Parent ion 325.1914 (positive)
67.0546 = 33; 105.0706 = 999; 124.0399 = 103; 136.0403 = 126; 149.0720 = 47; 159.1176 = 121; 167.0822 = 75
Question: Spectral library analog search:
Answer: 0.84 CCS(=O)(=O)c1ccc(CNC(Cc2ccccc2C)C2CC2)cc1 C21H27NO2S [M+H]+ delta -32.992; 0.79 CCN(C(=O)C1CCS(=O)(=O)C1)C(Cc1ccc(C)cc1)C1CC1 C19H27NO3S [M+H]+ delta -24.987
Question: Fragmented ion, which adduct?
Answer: [M+H]+
Question: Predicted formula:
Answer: C20H24N2O2
Question: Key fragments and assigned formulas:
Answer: 159.1176 C12H15+, 136.0403 C7H6NO2+, 105.0706 C8H9+
Question: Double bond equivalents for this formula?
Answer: 10
Question: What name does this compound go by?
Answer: 2-({methyl[2-(4-methylphenyl)cyclopentyl]amino}methyl)pyridine-3-carboxylic acid
Question: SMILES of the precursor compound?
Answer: c1ccc(C(=O)O)c(CN(C)C2CCCC2c2ccc(C)cc2)n1
Question: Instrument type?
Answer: Bruker timsTOF Pro 2
Question: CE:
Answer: 40 eV
Question: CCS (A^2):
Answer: 172.6
